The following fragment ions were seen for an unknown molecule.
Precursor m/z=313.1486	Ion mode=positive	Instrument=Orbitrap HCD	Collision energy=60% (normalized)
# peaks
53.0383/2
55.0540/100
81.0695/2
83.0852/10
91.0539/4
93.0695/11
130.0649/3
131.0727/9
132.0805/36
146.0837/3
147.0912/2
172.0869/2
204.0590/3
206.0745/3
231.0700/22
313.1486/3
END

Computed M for [M+H]+: 313.1486 - 1.0073 = 312.1413
For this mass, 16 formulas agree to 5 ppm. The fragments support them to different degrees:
C17H20N4S +1.5 ppm, 100%
C16H22ClFN2O +2.7 ppm, 99%
C15H22FN2O2P +3.3 ppm, 99%
C17H20N4S is favoured by the fragmentation data (+1.5 ppm; RDBE 10).
Diagnostic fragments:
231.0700 C11H11N4S+, loss of C6H10
93.0695 C7H9+, loss of C10H12N4S
91.0539 C7H7+, loss of C10H14N4S
83.0852 C6H11+, loss of C11H10N4S
55.0540 C4H7+, loss of C13H14N4S
Matched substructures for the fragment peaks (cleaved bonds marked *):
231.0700 *c1nn2c(-c3cc(C)cc(C)c3)nnc2s1
83.0852 *C1CCCCC1
Solution: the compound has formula C17H20N4S and SMILES Cc1cc(C)cc(-c2nnc3sc(C4CCCCC4)nn23)c1.
